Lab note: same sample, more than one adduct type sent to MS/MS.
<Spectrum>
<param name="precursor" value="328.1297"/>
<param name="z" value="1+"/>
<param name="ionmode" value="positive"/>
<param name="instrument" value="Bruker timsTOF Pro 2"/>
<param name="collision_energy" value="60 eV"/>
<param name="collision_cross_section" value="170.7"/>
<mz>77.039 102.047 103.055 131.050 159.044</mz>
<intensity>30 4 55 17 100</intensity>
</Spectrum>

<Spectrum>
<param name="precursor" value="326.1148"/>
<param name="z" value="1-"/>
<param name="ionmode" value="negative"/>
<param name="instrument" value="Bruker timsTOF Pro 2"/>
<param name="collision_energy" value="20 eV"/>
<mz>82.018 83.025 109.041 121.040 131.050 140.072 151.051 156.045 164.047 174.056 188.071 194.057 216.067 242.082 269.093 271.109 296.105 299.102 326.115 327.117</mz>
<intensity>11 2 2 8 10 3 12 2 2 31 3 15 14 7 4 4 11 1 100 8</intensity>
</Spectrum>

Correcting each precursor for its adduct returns 327.1224 from 328.1297 as [M+H]+, 327.1221 from 326.1148 as [M-H]-.
FORMULA: C17H17N3O4
FRAGMENTS: from the [M+H]+ precursor, 159.044 C10H7O2+, 131.050 C9H7O+, 103.055 C8H7+, 102.047 C8H6+, 77.039 C6H5+
SMILES: Cc1oc2ccccc2c1C(=O)NC1COCC1Oc1cn[nH]c1
